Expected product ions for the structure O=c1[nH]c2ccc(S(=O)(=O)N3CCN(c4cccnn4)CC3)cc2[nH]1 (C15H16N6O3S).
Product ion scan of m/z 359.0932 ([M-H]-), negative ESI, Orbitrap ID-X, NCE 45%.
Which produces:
Major (30-100%): 132.033 [C7H4N2O-], 148.028 | Moderate (5-30%): 107.025, 135.020, 195.995 [C7H4N2O3S-], 359.094 [C15H15N6O3S-] | Minor (0-5%): 41.998 [CNO-], 65.998, 68.014, 93.022, 133.041 [C7H5N2O-], 197.003 [C7H5N2O3S-]
